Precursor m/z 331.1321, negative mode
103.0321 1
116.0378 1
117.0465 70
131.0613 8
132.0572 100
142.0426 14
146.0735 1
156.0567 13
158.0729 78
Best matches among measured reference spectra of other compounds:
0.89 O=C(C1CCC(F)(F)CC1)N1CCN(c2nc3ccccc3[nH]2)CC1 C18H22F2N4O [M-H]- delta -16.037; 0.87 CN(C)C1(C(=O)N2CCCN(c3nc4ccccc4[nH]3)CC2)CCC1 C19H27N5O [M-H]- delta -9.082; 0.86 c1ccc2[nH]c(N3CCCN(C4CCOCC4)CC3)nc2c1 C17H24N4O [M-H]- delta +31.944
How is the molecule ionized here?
[M-H]-
Formula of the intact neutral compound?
C18H16N6O
Precursor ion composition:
C18H15N6O-
What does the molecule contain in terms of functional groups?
amide; nitrile; benzene ring; pyridine; piperazine; imidazole
Structure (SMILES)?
N#Cc1ccc(C(=O)N2CCN(c3nc4ccccc4[nH]3)CC2)nc1
Which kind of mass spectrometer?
Bruker timsTOF Pro 2
CE:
60 eV
CCS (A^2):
179.9
